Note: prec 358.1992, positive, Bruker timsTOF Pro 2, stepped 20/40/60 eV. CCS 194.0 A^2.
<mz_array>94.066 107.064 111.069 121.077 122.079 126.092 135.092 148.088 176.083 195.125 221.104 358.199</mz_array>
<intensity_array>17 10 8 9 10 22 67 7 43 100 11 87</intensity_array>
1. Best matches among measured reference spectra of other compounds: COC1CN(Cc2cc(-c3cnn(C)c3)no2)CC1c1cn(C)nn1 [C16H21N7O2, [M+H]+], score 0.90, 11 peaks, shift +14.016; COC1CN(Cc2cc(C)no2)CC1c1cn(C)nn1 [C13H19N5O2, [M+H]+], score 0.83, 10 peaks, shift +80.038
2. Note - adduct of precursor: [M+H]+
3. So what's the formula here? C17H23N7O2
4. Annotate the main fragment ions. 195.125 C9H15N4O+; 176.083 C9H10N3O+; 135.092 C8H11N2+; 121.077 C7H9N2+; 94.066 C6H8N+
5. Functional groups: methoxy; tertiary amine; pyrrolidine; pyrazole
6. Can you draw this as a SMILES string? C1C(c2cn(C)nn2)C(OC)CN1Cc1cc(-c2cnn(C)c2C)no1
